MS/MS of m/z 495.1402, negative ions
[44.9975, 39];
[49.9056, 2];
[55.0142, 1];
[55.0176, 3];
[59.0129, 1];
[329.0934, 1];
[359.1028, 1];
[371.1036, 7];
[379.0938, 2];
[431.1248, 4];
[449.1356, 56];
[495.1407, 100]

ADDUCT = [M+HCOO]-
FORMULA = C23H27ClO7
FRAGMENTS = 449.1356 C23H26ClO7-, 431.1248 C23H24ClO6-, 371.1036 C21H20ClO4-
CLASS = Organic oxygen compounds > Organooxygen compounds > Carbohydrates and carbohydrate conjugates
GROUPS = alcohol; benzene ring; aryl chloride
NAME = Empagliflozin
SMILES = OCC1OC(c2ccc(Cl)c(Cc3ccc(OC4CCOC4)cc3)c2)C(O)C(O)C1O
INSTRUMENT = Orbitrap ID-X
COLLISION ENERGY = NCE 15%
